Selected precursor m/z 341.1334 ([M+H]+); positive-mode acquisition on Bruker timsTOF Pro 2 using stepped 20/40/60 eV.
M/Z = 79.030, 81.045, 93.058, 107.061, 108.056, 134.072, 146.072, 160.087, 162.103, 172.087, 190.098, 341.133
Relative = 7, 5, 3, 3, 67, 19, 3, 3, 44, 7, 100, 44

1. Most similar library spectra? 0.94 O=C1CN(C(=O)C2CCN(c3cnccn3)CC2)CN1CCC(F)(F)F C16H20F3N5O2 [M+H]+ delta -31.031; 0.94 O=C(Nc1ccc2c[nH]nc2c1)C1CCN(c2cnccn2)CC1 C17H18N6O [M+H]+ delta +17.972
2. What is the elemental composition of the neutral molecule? C14H15F3N6O
3. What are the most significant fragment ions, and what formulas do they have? 190.098 C10H12N3O+, 172.087 C10H10N3+, 162.103 C9H12N3+, 134.072 C7H8N3+, 108.056 C5H6N3+
4. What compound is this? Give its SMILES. O=C(Nc1cc(C(F)(F)F)n[nH]1)C1CCN(c2cnccn2)CC1
